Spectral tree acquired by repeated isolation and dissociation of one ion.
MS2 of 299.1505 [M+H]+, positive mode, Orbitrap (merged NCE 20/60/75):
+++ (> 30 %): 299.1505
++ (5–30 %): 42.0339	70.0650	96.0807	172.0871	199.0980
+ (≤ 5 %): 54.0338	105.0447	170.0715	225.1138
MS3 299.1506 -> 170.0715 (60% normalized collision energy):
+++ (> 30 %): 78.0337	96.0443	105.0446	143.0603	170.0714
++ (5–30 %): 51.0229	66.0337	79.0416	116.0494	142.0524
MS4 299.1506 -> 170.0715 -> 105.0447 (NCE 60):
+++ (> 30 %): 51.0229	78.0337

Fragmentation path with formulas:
C16H19N4O2+ -(C6H11NO2)-> C10H8N3+ -(C4H3N)-> C6H5N2+
{"formula": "C16H18N4O2", "smiles": "Cc1cc(N2CC3COCC(C2)O3)nc(-c2cccnc2)n1"}
